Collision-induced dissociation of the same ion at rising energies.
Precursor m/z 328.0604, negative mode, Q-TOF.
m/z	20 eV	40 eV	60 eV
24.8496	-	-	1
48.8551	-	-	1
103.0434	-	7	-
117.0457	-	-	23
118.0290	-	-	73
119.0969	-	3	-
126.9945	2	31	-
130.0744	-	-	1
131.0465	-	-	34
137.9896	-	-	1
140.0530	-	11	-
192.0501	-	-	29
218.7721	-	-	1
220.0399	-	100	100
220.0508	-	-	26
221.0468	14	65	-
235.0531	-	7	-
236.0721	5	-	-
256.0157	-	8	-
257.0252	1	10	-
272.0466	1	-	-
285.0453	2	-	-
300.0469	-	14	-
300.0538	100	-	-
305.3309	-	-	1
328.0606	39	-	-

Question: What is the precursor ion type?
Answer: [M-H]-
Question: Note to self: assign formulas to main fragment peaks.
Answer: 118.0290 C7H4NO-
Question: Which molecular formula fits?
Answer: C15H12ClN5O2
Question: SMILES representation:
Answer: O(C)c1ccc(C(=O)Nc2cccc(-c3nnn[nH]3)c2)c(Cl)c1
